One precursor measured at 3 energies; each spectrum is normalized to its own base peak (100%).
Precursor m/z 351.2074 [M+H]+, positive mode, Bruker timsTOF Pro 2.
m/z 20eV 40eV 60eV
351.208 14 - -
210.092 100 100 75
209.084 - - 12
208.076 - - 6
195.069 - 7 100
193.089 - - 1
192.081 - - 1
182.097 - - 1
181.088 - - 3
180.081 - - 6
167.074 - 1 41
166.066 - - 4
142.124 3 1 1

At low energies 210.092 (C14H12NO+) dominates the spectrum; 195.069 (C13H9NO+) does so at high energies.
{"formula": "C22H26N2O2", "name": "4-methyl-N-(2-{7-oxa-2-azaspiro[4.5]decane-2-carbonyl}phenyl)aniline", "smiles": "c1ccc(C(=O)N2CCC3(CCCOC3)C2)c(Nc2ccc(C)cc2)c1"}
